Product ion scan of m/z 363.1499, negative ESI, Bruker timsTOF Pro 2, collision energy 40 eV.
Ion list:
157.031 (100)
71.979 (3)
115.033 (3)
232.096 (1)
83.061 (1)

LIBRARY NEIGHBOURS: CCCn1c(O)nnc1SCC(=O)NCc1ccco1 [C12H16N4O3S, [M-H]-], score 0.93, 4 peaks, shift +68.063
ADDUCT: [M-H]-
FORMULA: C17H24N4O3S
SMILES: C(CC)n1c(O)nnc1SC(C(=O)Nc1ccc(OC)cc1)C(C)C
NAME: 2-[(5-hydroxy-4-propyl-4H-1,2,4-triazol-3-yl)sulfanyl]-N-(4-methoxyphenyl)-3-methylbutanamide
